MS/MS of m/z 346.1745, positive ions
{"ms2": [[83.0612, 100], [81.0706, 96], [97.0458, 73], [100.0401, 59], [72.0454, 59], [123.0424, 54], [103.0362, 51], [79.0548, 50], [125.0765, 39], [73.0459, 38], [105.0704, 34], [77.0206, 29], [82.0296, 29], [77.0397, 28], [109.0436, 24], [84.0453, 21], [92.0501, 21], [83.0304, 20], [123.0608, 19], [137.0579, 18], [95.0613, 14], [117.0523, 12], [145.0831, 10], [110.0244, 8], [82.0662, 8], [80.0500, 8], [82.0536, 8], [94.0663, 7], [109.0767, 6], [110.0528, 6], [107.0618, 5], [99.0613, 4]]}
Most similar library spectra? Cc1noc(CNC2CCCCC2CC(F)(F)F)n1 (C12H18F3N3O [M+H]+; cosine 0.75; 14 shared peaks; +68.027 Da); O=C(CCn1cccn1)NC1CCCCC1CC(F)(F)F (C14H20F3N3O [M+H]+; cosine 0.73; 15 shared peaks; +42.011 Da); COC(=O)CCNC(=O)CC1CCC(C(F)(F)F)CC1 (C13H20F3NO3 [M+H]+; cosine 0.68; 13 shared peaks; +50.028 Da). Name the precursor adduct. [M+H]+. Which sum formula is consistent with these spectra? C16H22F3N3O2. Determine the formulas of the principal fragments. 83.0612 C4H7N2+, 81.0706 C6H9+, 72.0454 C3H6NO+. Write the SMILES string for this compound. O=C(CCc1nc(C2CC2)no1)NC1CCCCC1CC(F)(F)F. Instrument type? Bruker timsTOF Pro 2. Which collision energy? 60 eV. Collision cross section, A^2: 180.2.
